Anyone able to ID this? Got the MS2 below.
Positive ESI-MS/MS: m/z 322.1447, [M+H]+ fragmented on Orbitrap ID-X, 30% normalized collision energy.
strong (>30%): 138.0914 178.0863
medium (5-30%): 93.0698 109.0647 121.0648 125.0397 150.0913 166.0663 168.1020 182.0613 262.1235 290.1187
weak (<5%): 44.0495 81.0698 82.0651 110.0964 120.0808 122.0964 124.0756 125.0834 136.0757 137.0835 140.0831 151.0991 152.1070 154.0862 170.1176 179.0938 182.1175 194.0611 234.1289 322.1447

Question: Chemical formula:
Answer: C17H20FNO4
Question: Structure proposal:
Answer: COC(=O)C1CC12CCN(C(=O)COc1ccc(F)cc1)CC2
